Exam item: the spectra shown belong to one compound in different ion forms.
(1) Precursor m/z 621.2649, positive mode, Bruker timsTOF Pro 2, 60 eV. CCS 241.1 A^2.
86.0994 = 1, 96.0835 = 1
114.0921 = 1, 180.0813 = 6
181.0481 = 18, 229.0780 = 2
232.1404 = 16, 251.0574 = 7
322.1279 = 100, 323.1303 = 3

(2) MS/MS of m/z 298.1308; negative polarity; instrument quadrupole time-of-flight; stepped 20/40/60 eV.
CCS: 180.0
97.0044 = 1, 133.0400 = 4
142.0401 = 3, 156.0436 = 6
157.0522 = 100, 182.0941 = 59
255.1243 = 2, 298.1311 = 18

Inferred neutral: 299.1378 from 621.2649 as [2M+Na]+; 299.1381 from 298.1308 as [M-H]-
Which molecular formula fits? C15H17N5O2
Peak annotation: from the [M-H]- precursor, 182.0941 C8H12N3O2-; 157.0522 C8H5N4-; 133.0400 C7H5N2O-
Top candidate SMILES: CC1CN(C)CC(c2nc(-c3nccc4[nH]ccc34)no2)O1
